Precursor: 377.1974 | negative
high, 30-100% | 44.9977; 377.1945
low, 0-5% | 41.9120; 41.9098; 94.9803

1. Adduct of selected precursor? [M+HCOO]-
2. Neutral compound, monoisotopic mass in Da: 332.1988
3. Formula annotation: C20H28O4
4. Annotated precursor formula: C21H29O6-
5. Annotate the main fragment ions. 44.9977 CHO2-
6. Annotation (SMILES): C=C1CC23CC1CCC2C1(C)CCCC2(CO)C(=O)OC(C21)C3O
7. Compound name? 7beta,18-Dihydroxykaurenolide
8. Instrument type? Orbitrap ID-X
9. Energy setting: 15% (normalized)
